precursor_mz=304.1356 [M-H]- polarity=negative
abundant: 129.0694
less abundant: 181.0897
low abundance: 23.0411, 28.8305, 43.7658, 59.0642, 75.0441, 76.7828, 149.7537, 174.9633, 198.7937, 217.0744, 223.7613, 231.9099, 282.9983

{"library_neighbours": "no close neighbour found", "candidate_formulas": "C17H20FNO3 (+0.5 ppm), C13H19N7S (+2.0 ppm), C15H19F4NO (+8.5 ppm); 27 CHNOPSFCl formulas within 10 ppm", "formula": "C17H20FNO3", "precursor_ion": "C17H19FNO3-", "fragments": "181.0897 C13H11N-, 129.0694 C10H9-", "smiles": "c1c(CC)ccc2occ(C(=O)NC3(CF)CCOCC3)c12", "instrument": "Bruker timsTOF Pro 2", "collision_energy": "60 eV", "ccs": "186.5"}
